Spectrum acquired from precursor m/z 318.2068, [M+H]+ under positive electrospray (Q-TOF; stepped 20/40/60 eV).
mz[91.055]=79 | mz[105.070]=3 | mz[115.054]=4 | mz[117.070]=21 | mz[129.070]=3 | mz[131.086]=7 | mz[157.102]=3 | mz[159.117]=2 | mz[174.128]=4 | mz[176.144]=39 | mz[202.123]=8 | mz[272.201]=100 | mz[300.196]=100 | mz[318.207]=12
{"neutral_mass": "317.1991", "candidate_formulas": "C19H27NO3 (+1.4 ppm), C16H28FNO4 (-2.2 ppm), C14H28ClN5O (+4.1 ppm), C14H27F4NO2 (+5.5 ppm), C16H31NO3S (-9.3 ppm); 13 CHNOPSFCl formulas within 10 ppm", "formula": "C19H27NO3", "fragments": "300.196 C19H26NO2+; 272.201 C18H26NO+; 91.055 C7H7+", "groups": "carboxylic acid, amide, benzene ring, piperidine", "smiles": "CC(C)(CCC(=O)O)C(=O)N1CCC(Cc2ccccc2)CC1"}
